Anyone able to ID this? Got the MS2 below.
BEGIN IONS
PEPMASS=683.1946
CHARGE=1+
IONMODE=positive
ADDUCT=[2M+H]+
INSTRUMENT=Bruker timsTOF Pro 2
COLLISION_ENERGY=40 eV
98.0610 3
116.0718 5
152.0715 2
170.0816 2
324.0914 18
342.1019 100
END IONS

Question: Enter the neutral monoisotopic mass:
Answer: 341.0933
Question: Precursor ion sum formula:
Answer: C30H39N2O12S2+
Question: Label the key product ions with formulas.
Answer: 116.0718 C5H10NO2+
Question: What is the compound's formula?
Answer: C15H19NO6S
Question: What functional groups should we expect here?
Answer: carboxylic acid, amide, sulfone, benzene ring, pyrrolidine
Question: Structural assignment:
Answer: CS(=O)(=O)c1ccc(OCCC(=O)N2CCC(C(=O)O)C2)cc1
Question: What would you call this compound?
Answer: 1-[3-(4-methanesulfonylphenoxy)propanoyl]pyrrolidine-3-carboxylic acid
